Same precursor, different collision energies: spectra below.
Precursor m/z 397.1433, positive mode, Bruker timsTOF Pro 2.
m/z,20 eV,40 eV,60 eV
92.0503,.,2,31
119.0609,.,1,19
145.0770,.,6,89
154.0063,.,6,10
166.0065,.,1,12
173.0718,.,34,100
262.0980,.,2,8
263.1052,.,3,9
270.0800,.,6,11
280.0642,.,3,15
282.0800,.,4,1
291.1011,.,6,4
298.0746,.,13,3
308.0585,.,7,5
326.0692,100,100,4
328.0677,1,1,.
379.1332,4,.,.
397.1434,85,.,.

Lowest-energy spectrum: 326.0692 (C17H13ClN3O2+) on top. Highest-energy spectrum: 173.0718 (C10H9N2O+) on top.
1. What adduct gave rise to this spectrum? [M+H]+
2. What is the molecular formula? C21H21ClN4O2
3. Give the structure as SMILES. Cc1cccn2c(=O)cc(CNc3ccc(Cl)cc3C(=O)N3CCCC3)nc12
